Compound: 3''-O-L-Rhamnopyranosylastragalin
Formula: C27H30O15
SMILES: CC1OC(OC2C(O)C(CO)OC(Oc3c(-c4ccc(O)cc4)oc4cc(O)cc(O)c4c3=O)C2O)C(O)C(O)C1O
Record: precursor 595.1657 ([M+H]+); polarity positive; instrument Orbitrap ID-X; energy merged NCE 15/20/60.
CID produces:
> [71.0491,0.08] <C4H7O+>
> [85.0284,0.09] <C4H5O2+>
> [129.0546,0.06] <C6H9O3+>
> [147.0653,0.02] <C6H11O4+>
> [153.0185,0.02] <C7H5O4+>
> [287.0556,1.00] <C15H11O6+>
> [449.1086,0.10] <C21H21O11+>
